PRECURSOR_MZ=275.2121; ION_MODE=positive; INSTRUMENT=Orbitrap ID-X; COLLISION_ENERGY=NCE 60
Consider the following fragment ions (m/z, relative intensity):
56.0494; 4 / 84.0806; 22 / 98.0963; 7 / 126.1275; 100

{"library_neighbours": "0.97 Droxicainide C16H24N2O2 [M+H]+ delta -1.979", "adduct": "[M+H]+", "neutral_mass": "274.2045", "candidate_formulas": "C17H26N2O (+1.1 ppm), C14H27FN2O2 (-3.0 ppm), C15H31O2P (-4.9 ppm)", "formula": "C17H26N2O", "precursor_ion": "C17H27N2O+", "diagnostic_ions": "84.0806 = tetrahydropyridinium (piperidine type)", "class": "Carboxylic acids and derivatives / Amino acids, peptides, and analogues", "groups": "amide, tertiary amine, benzene ring, piperidine", "smiles": "C1CCN(CCC)C(C(=O)Nc2c(C)cccc2C)C1", "name": "Ropivacaine"}
